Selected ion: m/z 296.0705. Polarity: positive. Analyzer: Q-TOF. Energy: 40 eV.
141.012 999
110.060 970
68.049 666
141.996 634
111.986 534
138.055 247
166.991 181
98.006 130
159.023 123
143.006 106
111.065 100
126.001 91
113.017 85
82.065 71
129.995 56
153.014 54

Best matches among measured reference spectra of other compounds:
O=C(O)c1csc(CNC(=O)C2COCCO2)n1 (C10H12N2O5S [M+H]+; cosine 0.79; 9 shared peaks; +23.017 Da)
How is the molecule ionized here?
[M+H]+
Composition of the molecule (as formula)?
C12H13N3O4S
What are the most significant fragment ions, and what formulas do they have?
166.991 C6H3N2O2S+; 141.996 C5H4NO2S+; 141.012 C5H5N2OS+; 138.055 C7H8NO2+; 111.986 C4H2NOS+; 110.060 C6H8NO+; 98.006 C4H4NS+; 68.049 C4H6N+
Enter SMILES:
Cc1noc(C)c1CC(=O)NCc1nc(C(=O)O)cs1
What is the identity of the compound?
2-{[2-(3,5-dimethyl-1,2-oxazol-4-yl)acetamido]methyl}-1,3-thiazole-4-carboxylic acid
